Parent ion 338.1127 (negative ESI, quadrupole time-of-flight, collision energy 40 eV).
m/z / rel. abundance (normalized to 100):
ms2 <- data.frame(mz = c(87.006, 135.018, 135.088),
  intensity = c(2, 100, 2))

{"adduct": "[M-H]-", "candidate_formulas": "C12H22ClN3O6 (+0.8 ppm), C11H22N3O7P (+1.3 ppm), C16H16F3N3O2 (+1.5 ppm); 64 CHNOPSFCl formulas within 10 ppm", "formula": "C16H16F3N3O2", "smiles": "c1(C(F)(F)F)ccn(Cc2ccc(C(=O)NC3(C)COC3)cc2)n1", "name": "N-(3-methyloxetan-3-yl)-4-{[3-(trifluoromethyl)-1H-pyrazol-1-yl]methyl}benzamide"}
